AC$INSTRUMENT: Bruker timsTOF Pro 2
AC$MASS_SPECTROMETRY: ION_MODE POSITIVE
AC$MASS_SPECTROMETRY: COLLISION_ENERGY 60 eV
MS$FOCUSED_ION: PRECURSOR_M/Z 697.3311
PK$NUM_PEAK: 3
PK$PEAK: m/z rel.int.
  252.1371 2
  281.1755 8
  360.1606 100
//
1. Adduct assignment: [2M+Na]+
2. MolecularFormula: C18H27NO3S
3. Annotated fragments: 360.1606 C18H27NNaO3S+
4. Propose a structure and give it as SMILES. CCC1CCC(C(=O)NCc2ccccc2CS(C)(=O)=O)CC1
